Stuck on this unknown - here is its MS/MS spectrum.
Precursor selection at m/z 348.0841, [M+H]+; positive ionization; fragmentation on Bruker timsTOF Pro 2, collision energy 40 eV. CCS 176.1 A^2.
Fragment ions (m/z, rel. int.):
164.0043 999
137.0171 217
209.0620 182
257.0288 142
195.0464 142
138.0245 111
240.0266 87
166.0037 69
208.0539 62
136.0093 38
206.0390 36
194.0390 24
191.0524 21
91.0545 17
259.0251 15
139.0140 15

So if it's [M+H]+, the molecule itself is 348.0841 - 1.0073 = 347.0768 Da.
Taking C16H17N3O2S2 from the 95 candidates at 10 ppm (+1.7 ppm error, RDBE 10).
Main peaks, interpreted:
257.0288 C9H11N3O2S2+, loss of C7H7
240.0266 C9H10N3OS2+, loss of C7H8O
209.0620 C11H13O2S+, loss of C5H5N3S
195.0464 C10H11O2S+, loss of C6H7N3S
164.0043 C7H4N2OS+, loss of C9H14NOS
138.0245 C6H6N2S+, loss of C10H12NO2S
137.0171 C6H5N2S+, loss of C10H13NO2S
The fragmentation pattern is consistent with O=C(Cc1cn2ccsc2n1)NCCS(=O)Cc1ccccc1, formula C16H17N3O2S2.
